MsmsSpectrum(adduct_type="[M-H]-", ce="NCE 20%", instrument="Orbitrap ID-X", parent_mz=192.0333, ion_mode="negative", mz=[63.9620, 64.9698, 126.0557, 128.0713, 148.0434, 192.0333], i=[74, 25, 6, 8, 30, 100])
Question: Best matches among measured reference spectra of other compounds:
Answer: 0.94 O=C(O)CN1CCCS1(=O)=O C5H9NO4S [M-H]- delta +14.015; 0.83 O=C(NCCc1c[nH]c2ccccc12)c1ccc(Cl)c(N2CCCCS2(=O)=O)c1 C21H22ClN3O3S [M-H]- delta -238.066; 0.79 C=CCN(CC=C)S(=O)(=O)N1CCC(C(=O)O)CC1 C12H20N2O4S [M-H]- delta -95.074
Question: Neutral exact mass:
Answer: 193.0409
Question: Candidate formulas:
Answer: C9H8ClN3 (-0.5 ppm), C6H11NO4S (-1.6 ppm), C7H4FN5O (+3.0 ppm)
Question: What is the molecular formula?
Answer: C6H11NO4S
Question: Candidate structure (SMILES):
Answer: O=C(O)CN1CCCCS1(=O)=O
